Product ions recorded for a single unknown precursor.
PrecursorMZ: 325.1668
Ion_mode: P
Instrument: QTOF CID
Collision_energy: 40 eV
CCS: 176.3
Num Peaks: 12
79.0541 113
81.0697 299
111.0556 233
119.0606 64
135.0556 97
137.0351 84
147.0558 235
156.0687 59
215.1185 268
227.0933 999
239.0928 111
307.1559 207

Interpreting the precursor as [M+H]+ gives M = 325.1668 - 1.0073, i.e. 324.1595 Da.
Within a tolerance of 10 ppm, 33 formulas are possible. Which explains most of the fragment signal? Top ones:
C10H22ClFN8O +1.9 ppm, 80%
C9H22FN8O2P +2.4 ppm, 79%
C18H20N4O2 +2.8 ppm, 100%
C11H17FN10O +7.5 ppm, 89%
Taking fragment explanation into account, C18H20N4O2 ranks highest (+2.8 ppm; RDBE 11).
Explaining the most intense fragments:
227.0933 C12H11N4O+, loss of C6H10O
215.1185 C13H15N2O+, loss of C5H6N2O
147.0558 C8H7N2O+, loss of C10H14N2O
111.0556 C5H7N2O+, loss of C13H14N2O
81.0697 C6H9+, loss of C12H12N4O2
Substructure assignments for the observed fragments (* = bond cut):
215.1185 *C(=O)Nc1ccccc1N1CC2CCC1C2
111.0556 *c1ccc(OC)nn1
81.0697 *CC1CCC(*)C1
Pretty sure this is C1C2CCC1N(c1ccccc1NC(=O)c1ccc(OC)nn1)C2 - formula checks out as C18H20N4O2.
Closely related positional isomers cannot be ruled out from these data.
